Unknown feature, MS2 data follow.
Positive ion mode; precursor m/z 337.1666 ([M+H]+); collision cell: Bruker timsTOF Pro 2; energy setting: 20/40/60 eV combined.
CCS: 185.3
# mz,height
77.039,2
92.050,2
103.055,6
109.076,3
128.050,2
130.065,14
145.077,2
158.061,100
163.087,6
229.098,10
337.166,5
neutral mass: 336.1586
fragments: 229.098 C13H13N2O2+, 163.087 C9H11N2O+, 158.061 C10H8NO+, 130.065 C9H8N+, 109.076 C6H9N2+
formula: C19H20N4O2
rdbe: 12
smiles: Cc1ccc(NC(=O)CCNC(=O)c2cn(C)c3ccccc23)nc1
